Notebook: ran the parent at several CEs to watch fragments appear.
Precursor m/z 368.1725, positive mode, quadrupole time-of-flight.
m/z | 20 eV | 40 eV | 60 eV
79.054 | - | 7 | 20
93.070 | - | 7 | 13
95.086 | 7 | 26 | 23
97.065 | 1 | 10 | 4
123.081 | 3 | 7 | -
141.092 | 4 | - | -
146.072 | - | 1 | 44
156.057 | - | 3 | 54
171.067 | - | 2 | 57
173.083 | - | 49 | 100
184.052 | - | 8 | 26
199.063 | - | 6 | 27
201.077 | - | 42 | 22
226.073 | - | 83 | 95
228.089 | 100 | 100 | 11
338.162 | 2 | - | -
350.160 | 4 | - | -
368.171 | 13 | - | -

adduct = [M+H]+
formula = C19H21N5O3
smiles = c1cc(-n2ncc3c(=O)[nH]cnc32)ccc1NC(=O)CCC1CCOCC1
name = 3-(oxan-4-yl)-N-(4-{4-oxo-1H,4H,5H-pyrazolo[3,4-d]pyrimidin-1-yl}phenyl)propanamide
